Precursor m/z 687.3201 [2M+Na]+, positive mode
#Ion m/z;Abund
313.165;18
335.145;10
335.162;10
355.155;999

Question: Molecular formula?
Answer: C17H21FN4O2
Question: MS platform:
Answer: Bruker timsTOF Pro 2
Question: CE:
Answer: 60 eV
Question: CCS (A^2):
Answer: 245.7
